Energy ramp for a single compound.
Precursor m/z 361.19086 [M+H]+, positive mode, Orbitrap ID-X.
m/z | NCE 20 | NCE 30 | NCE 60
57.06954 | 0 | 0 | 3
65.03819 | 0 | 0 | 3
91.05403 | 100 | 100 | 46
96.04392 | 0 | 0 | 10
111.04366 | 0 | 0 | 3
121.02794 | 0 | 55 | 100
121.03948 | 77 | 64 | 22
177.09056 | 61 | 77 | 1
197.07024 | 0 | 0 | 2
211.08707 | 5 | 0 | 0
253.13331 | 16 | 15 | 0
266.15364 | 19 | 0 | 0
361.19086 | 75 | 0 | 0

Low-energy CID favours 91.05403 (C7H7+), whereas high-energy CID favours 121.02794 (C7H5O2+).
Formula: C23H24N2O2
Smiles: CC(C)COc1ccc(C(=O)N(Cc2ccccc2)c2ccccn2)cc1
